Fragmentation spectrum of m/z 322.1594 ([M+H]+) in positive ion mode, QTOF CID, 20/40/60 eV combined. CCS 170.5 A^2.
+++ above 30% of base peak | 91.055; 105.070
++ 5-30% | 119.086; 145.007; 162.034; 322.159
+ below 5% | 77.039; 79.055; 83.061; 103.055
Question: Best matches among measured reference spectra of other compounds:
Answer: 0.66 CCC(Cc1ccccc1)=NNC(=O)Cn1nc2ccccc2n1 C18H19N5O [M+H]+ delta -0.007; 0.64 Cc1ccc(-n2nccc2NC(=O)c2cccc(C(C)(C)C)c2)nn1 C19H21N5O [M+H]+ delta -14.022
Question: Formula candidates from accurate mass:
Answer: C14H28NO3PS (-2.0 ppm), C21H20FNO (-2.4 ppm), C14H17F2N7 (+2.4 ppm), C16H23N3O2S (+3.2 ppm), C17H24NO3P (+8.5 ppm); 33 CHNOPSFCl formulas within 10 ppm
Question: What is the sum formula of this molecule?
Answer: C16H23N3O2S
Question: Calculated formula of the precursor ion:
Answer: C16H24N3O2S+
Question: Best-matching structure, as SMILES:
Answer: CC(C)C(CNS(=O)(=O)c1cnn(C)c1)Cc1ccccc1
Question: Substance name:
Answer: N-(2-benzyl-3-methylbutyl)-1-methyl-1H-pyrazole-4-sulfonamide
